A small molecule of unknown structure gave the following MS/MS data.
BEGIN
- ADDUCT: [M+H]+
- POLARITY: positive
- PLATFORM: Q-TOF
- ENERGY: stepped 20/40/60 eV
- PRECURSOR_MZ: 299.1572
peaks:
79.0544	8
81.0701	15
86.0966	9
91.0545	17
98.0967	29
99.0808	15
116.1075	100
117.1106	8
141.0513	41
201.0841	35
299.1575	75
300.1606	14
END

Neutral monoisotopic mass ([M+H]+): 299.1572 - 1.0073 = 298.1499 Da
Elemental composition C15H20F2N2O2 (+2.1 ppm, RDBE 6), picked from 25 formulas within 10 ppm.
Consistent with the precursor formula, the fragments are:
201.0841 C9H11F2N2O+, loss of C6H10O
141.0513 C8H7F2+, loss of C7H14N2O2
116.1075 C6H14NO+, loss of C9H7F2NO
99.0808 C6H11O+, loss of C9H10F2N2O
98.0967 C6H12N+, loss of C9H9F2NO2
91.0545 C7H7+, loss of C8H14F2N2O2; benzyl/tropylium
86.0966 C5H12N+, loss of C10H9F2NO2
81.0701 C6H9+, loss of C9H12F2N2O2
79.0544 C6H7+, loss of C9H14F2N2O2
Interpreted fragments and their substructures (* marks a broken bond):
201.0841 *NC(=O)NCc1ccc(C(F)F)cc1
141.0513 *Cc1ccc(C(F)F)cc1
116.1075 *NC1CCOC1(C)C
99.0808 *C1CCOC1(C)C
The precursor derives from 1-{[4-(difluoromethyl)phenyl]methyl}-3-(2,2-dimethyloxolan-3-yl)urea (C15H20F2N2O2), SMILES CC1(C)OCCC1NC(=O)NCc1ccc(C(F)F)cc1.
